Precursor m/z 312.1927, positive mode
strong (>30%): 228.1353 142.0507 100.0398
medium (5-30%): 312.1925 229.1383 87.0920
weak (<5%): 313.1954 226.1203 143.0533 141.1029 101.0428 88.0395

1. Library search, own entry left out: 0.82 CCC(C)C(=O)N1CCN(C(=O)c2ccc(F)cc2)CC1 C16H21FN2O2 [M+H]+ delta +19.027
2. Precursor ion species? [M+H]+
3. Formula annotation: C15H25N3O4
4. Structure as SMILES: CC(C)(C)C(=O)N1CCN(C(=O)CCN2CCOC2=O)CC1
5. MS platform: Bruker timsTOF Pro 2
6. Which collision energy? 20/40/60 eV combined
7. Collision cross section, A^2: 168.9
